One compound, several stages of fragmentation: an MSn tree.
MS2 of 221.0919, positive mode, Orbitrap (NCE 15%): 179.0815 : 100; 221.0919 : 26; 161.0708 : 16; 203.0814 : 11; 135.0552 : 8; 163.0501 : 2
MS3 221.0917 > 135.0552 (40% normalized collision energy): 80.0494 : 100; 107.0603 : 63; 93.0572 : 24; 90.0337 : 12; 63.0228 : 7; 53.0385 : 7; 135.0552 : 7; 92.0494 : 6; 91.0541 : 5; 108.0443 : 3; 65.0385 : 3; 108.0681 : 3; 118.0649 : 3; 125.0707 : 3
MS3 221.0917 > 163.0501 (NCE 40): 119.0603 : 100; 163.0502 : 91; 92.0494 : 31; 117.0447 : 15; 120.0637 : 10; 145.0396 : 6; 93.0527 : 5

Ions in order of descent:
C11H13N2O3+ -(C4H6O2)-> C7H7N2O+
C11H13N2O3+ -(C3H6O)-> C8H7N2O2+
1. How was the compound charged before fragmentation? [M+H]+
2. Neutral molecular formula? C11H12N2O3
3. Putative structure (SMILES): CC1CC(=O)Nc2cc(C(=O)O)ccc2N1
